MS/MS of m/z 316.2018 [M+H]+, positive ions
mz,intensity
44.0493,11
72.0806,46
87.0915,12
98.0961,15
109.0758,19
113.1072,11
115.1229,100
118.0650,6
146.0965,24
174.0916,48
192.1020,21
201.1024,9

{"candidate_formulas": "C18H25N3O2 (-0.5 ppm), C8H23F2N9O2 (+0.8 ppm), C9H27FN7O2P (-0.8 ppm); 11 CHNOPSFCl formulas within 5 ppm", "formula": "C18H25N3O2", "smiles": "C1CN(C(=O)Cc2cccc(N3CCCC3=O)c2)CCN1CC", "instrument": "Orbitrap ID-X", "collision_energy": "60% (normalized)"}
